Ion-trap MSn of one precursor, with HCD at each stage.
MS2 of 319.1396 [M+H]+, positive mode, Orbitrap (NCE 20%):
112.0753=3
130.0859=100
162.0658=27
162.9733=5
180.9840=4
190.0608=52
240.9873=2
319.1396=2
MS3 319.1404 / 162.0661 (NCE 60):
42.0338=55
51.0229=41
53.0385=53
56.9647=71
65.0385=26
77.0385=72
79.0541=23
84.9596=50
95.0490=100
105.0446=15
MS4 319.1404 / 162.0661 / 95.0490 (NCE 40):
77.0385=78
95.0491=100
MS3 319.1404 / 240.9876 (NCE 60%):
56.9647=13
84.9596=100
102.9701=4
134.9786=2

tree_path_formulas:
C15H19N4O4+, minus C7H11NO3 gives C8H8N3O+, minus C2HN3 gives C6H7O+
{"formula": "C15H18N4O4", "smiles": "Cc1nc2cc[nH]n2c(=O)c1CC(=O)N1CCCC(C(=O)O)C1"}
